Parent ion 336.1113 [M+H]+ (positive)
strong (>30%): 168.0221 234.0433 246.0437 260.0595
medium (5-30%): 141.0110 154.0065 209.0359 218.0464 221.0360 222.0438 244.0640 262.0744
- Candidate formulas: C13H21NO7S (+0.4 ppm), C9H18ClN9OS (-1.0 ppm), C16H18ClN3O3 (+1.1 ppm), C9H15ClFN9O2 (+5.7 ppm), C10H16F2N7O2P (-9.2 ppm); 72 CHNOPSFCl formulas within 10 ppm
- What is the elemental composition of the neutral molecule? C16H18ClN3O3
- How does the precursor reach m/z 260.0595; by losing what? C3H8O2
- Title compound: methyl 3-(4-chloro-2-methoxyphenyl)-5H,6H,7H,8H,9H-[1,2,4]triazolo[4,3-a]azepine-7-carboxylate
- Suggested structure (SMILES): COC(=O)C1CCc2nnc(-c3ccc(Cl)cc3OC)n2CC1
- Instrument: Bruker timsTOF Pro 2
- Which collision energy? 60 eV
- Collision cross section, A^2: 177.9
